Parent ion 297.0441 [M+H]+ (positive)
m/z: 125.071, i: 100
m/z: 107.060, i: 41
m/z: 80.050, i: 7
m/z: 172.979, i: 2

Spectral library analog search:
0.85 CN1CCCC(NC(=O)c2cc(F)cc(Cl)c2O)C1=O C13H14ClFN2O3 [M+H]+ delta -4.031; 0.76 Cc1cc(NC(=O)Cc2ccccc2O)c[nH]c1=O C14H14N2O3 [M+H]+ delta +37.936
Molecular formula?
C13H10ClFN2O3
Which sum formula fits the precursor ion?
C13H11ClFN2O3+
What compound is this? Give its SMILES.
Cc1cc(NC(=O)c2cc(F)cc(Cl)c2O)c[nH]c1=O
MS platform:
Bruker timsTOF Pro 2
Energy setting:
40 eV
Collision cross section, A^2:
165.5
